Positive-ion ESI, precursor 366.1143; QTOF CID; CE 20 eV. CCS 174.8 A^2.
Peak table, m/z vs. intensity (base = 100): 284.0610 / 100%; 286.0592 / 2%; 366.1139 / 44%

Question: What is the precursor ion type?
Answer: [M+H]+
Question: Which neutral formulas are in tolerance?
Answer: C18H21Cl2N3O (+2.3 ppm), C12H23Cl2F2N3O3 (-3.9 ppm), C16H25ClFNOS2 (+5.5 ppm); 108 CHNOPSFCl formulas within 10 ppm
Question: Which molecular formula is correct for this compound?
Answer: C18H21Cl2N3O
Question: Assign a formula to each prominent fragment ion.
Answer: 284.0610 C14H16Cl2NO+
Question: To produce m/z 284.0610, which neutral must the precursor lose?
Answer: C4H6N2
Question: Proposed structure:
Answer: Cc1nccn1CC1CCCN1C(=O)CCc1ccc(Cl)cc1Cl
